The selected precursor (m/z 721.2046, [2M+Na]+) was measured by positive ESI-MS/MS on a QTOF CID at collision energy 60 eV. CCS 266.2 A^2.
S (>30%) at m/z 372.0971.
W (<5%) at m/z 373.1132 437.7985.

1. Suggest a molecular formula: C14H18F3N3O2S
